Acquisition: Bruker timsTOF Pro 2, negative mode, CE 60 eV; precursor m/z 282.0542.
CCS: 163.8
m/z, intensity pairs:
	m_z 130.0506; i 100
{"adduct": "[M-H]-", "formula": "C13H14ClNO4", "fragments": "130.0506 C5H8NO3-", "rdbe": "7", "smiles": "O=C(O)C1CN(C(=O)Cc2ccccc2Cl)CCO1"}
